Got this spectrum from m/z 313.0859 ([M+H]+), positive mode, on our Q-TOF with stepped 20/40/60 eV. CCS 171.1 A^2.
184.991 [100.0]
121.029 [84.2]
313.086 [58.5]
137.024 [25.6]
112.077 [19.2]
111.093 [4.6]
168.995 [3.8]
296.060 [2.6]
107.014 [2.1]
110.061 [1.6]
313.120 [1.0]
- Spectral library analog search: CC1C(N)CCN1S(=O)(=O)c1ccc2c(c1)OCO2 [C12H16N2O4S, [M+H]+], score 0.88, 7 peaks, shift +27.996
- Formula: C13H16N2O5S
- Fragment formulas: 184.991 C7H5O4S+; 168.995 C7H5O3S+; 121.029 C7H5O2+; 112.077 C6H10NO+; 111.093 C6H11N2+
- Which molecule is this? N-(2-methyl-6-oxopiperidin-3-yl)-1,3-dioxaindane-5-sulfonamide
- Report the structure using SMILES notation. CC1NC(=O)CCC1NS(=O)(=O)c1ccc2c(c1)OCO2
